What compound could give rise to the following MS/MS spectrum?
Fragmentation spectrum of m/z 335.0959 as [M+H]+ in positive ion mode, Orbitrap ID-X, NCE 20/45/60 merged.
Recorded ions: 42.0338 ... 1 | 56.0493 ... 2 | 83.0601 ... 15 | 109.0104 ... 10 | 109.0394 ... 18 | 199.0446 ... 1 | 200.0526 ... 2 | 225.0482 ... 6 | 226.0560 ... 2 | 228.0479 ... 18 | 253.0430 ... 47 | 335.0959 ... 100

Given [M+H]+, one obtains M = 335.0959 - 1.0073 = 334.0886 Da.
Mass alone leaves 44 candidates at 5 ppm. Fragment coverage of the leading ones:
C10H10N10O4 -0.1 ppm, 92%
C10H15F5N4OS -0.1 ppm, 99%
C18H14N4OS -0.6 ppm, 100%
C12H13F3N4O4 -0.8 ppm, 92%
C15H15FN4O2S -4.0 ppm, 100%
Result: C18H14N4OS (-0.6 ppm, RDBE 14). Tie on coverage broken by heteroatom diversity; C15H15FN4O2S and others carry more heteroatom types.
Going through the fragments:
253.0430 C14H9N2OS+, loss of C4H6N2
225.0482 C13H9N2S+, loss of C5H6N2O
109.0394 C5H5N2O+, loss of C13H10N2S
83.0601 C4H7N2+, loss of C14H8N2OS
Structure: Cn1nccc1C(=O)Nc1ccc(-c2nc3ccccc3s2)cc1 (C18H14N4OS).
